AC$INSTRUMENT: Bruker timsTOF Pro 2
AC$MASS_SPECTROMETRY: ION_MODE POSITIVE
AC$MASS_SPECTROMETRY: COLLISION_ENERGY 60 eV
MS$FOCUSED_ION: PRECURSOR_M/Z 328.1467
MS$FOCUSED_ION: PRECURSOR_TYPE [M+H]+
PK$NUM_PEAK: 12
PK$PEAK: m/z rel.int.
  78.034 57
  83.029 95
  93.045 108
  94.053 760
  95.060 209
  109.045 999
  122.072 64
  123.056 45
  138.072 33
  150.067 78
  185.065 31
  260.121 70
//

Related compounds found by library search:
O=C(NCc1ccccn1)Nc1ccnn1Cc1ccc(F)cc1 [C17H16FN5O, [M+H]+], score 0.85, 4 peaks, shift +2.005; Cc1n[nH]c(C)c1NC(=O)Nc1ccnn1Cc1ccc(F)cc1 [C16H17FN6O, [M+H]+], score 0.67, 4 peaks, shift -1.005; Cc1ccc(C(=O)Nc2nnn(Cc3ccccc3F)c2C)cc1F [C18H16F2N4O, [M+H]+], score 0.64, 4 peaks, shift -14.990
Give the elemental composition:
C18H18FN3O2
Which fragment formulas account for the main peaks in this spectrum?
260.121 C14H15FN3O+; 138.072 C8H9FN+; 109.045 C7H6F+; 95.060 C5H7N2+; 94.053 C5H6N2+; 93.045 C5H5N2+; 78.034 C5H4N+
Signature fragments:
109.045 = fluorobenzyl
double_bond_equivalents:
11
What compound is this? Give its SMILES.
CN(Cc1ccccc1F)C(=O)c1ccnc(NC(=O)C2CC2)c1
